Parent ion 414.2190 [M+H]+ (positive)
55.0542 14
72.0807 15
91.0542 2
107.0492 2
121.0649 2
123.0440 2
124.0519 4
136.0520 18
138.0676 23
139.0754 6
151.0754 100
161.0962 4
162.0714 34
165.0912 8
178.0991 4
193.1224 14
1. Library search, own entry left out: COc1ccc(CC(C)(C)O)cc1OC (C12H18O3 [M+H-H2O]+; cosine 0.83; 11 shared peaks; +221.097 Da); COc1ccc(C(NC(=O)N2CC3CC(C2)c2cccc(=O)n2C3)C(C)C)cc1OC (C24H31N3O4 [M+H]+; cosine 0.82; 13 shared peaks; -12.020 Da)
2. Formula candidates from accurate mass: C15H30ClF2N7O2 (-0.1 ppm), C23H28FN3O3 (+0.6 ppm), C25H32ClNO2 (-1.0 ppm), C18H32ClN7S (-2.7 ppm), C20H35ClF3NS (-3.3 ppm); 42 CHNOPSFCl formulas within 5 ppm
3. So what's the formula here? C23H28FN3O3
4. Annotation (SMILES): COc1ccc(C(NC(=O)NCCc2c[nH]c3ccc(F)cc23)C(C)C)cc1OC
5. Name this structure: 1-[1-(3,4-dimethoxyphenyl)-2-methylpropyl]-3-[2-(5-fluoro-1H-indol-3-yl)ethyl]urea
6. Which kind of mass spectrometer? Orbitrap ID-X
7. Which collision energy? NCE 60%
